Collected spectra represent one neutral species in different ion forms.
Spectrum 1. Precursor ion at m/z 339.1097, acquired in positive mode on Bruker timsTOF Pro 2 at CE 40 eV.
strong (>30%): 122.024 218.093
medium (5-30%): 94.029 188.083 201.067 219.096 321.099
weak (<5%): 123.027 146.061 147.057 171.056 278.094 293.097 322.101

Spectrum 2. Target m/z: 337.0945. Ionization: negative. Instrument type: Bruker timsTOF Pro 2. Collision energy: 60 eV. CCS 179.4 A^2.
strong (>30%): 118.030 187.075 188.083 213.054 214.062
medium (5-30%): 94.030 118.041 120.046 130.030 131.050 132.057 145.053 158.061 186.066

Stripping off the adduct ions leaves 338.1024 from 339.1097 as [M+H]+, 338.1018 from 337.0945 as [M-H]-.
Q: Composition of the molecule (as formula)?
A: C17H14N4O4
Q: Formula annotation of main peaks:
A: from the [M-H]- precursor, 214.062 C11H8N3O2-; 188.083 C10H10N3O-; 186.066 C10H8N3O-; 94.030 C5H4NO-
Q: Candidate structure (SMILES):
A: Cc1[nH]nc(NC(=O)c2cccnc2O)c1-c1ccc2c(c1)OCO2
Q: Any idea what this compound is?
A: N-[4-(1,3-dioxaindan-5-yl)-5-methyl-1H-pyrazol-3-yl]-2-hydroxypyridine-3-carboxamide
